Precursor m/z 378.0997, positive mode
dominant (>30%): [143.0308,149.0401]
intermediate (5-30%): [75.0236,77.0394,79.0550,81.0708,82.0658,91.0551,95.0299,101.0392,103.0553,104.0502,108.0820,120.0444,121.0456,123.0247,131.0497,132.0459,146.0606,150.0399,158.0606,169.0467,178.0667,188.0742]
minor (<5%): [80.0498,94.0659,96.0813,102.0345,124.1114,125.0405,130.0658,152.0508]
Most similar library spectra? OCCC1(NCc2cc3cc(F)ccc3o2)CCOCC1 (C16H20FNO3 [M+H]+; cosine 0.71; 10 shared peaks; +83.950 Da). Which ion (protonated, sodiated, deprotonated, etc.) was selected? [M+H]+. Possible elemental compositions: C11H16FN7O5S (+1.7 ppm), C15H21Cl2F4NO (-3.2 ppm), C16H18F3NO4S (+4.1 ppm), C13H23Cl2F2N3OS (+4.6 ppm), C12H17F2N7OS2 (+5.3 ppm); 125 CHNOPSFCl formulas within 10 ppm. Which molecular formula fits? C16H18F3NO4S. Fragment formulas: 149.0401 C9H6FO+; 146.0606 C9H8NO+; 143.0308 C7H5F2O+. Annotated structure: CC(Oc1ccccc1C(F)(F)F)C(=O)N1CC(C2CS(=O)(=O)C2)C1. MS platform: Bruker timsTOF Pro 2. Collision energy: 60 eV. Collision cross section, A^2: 179.9.
